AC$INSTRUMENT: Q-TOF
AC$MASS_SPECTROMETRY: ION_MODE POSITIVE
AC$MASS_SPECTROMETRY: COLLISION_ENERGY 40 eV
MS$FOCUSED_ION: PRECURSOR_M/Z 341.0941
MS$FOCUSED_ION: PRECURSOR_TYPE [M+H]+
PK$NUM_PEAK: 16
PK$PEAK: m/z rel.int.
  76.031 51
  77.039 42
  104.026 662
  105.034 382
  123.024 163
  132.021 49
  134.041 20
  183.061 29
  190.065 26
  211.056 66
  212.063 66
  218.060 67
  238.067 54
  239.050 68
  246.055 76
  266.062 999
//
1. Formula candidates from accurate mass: C18H13FN2O4 (+2.6 ppm), C10H18ClFN6O2S (-4.8 ppm), C15H23ClF2S2 (-8.7 ppm); 101 CHNOPSFCl formulas within 10 ppm
2. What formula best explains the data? C18H13FN2O4
3. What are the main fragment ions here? 266.062 C16H9FNO2+; 246.055 C16H8NO2+; 238.067 C15H9FNO+; 218.060 C15H8NO+; 132.021 C8H4O2+; 105.034 C7H5O+; 104.026 C7H4O+; 76.031 C6H4+
4. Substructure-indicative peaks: 105.034 = benzoyl, 77.039 = phenyl
5. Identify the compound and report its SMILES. NC(=O)COC(=O)c1ccccc1-c1ncc(-c2ccccc2F)o1
